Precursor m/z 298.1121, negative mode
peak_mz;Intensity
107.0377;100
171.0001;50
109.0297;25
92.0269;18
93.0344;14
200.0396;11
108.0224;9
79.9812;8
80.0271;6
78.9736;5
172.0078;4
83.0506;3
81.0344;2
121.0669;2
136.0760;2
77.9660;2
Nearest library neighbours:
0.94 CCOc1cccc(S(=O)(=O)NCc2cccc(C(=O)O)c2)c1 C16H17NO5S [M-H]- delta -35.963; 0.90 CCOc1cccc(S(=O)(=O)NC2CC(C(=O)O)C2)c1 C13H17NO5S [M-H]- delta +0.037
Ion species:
[M-H]-
Formula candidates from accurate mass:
C14H21NO4S (+0.8 ppm), C17H18ClN3 (+1.5 ppm), C8H22N5O3PS (+4.3 ppm), C18H13N5 (+7.6 ppm); 30 CHNOPSFCl formulas within 10 ppm
MolecularFormula:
C14H21NO4S
Label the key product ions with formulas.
200.0396 C8H10NO3S-; 171.0001 C6H5NO3S-; 93.0344 C6H5O-; 92.0269 C6H4O-; 79.9812 H2NO2S-
Elucidated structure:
CCOc1cccc(S(=O)(=O)NCC2CCCC2O)c1
MS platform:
Bruker timsTOF Pro 2
CE:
60 eV
Collision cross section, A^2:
172.7
